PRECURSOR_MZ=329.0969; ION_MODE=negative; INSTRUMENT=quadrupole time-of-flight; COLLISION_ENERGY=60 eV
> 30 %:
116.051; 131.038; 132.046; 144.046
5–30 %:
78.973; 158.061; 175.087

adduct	[M-H]-
formula	C17H18N2O3S
rdbe	10
smiles	O=C1Cc2ccccc2N1CCNS(=O)(=O)Cc1ccccc1
